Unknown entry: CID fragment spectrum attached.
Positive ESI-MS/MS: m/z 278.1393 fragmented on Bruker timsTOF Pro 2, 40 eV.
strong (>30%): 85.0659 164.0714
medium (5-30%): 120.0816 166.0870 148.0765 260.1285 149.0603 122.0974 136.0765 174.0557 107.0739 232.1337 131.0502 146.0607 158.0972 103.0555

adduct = [M+H]+
formula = C15H19NO4
smiles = Cc1cc(C)c(C(=O)O)cc1NC(=O)C1CCCCO1
